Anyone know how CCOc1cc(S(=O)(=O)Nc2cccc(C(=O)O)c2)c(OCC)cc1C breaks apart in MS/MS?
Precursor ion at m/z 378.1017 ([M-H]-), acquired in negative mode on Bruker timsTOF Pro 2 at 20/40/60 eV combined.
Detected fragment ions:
strong (above 30% of base peak): [378.1022]
medium (5-30%): [109.0295 / 136.0407 / 137.0246 / 197.0484 / 212.0718 / 256.0614 / 320.0226]
weak (below 5%): [92.0506 / 184.0771 / 194.0613 / 276.0334 / 277.0407 / 290.0488 / 305.0722 / 350.0699]
CCS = 187.7
